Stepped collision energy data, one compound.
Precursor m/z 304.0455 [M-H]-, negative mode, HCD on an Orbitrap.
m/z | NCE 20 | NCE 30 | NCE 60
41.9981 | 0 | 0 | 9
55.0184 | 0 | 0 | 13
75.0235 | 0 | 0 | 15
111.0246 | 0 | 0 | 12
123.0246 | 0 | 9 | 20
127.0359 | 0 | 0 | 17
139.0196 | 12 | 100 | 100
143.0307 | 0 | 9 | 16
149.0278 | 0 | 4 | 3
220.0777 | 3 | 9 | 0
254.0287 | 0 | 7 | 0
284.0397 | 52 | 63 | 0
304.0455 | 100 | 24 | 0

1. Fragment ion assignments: 284.0397 C12H11FNO4S-; 127.0359 C7H5F2-; 55.0184 C3H3O-
2. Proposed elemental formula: C12H13F2NO4S
3. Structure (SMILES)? Cc1cc(F)c(S(=O)(=O)NC(=O)C2(C)COC2)cc1F
